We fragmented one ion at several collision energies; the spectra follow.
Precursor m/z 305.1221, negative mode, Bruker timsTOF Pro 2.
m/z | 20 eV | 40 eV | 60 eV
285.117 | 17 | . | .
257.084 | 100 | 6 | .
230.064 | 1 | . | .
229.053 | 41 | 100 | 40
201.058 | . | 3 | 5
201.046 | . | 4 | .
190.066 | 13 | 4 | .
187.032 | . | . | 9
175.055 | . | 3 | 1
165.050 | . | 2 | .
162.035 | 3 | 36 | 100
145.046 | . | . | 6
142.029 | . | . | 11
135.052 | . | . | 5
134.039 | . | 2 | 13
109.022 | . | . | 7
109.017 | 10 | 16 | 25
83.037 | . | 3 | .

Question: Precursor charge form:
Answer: [M-H]-
Question: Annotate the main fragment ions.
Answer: 285.117 C15H14FN4O-; 257.084 C13H10FN4O-; 229.053 C11H6FN4O-; 109.017 C3HN4O-
Question: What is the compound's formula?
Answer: C15H16F2N4O
Question: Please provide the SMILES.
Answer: CCn1cnnc1NC(=O)C1(c2ccc(F)cc2F)CCC1
